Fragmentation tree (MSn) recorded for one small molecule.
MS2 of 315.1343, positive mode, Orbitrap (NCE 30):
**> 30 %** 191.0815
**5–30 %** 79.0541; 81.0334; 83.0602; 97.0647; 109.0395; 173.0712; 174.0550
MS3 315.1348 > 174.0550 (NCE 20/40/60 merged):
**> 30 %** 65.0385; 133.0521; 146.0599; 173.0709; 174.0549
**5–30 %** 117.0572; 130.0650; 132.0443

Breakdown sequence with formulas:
C17H19N2O4+ -(C7H11NO2)-> C10H8NO2+
1. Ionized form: [M+H]+
2. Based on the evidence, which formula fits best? C17H18N2O4
3. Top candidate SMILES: c1ccc2c(c1)OCC(Cc1noc(C3CC4CCC3O4)n1)O2
